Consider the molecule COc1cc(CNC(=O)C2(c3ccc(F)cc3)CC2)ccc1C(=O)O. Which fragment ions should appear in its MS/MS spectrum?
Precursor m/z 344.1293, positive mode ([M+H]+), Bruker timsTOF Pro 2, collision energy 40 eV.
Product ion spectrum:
94.041 (6) [C6H6O+] 105.035 (7) 109.045 (7) [C7H6F+] 115.055 (10) 122.037 (8) 135.061 (83) [C9H8F+] 137.060 (100) 147.045 (6) 148.052 (6) [C9H8O2+] 161.061 (6) 162.056 (7) 165.055 (96) 326.119 (19) [C19H17FNO3+].
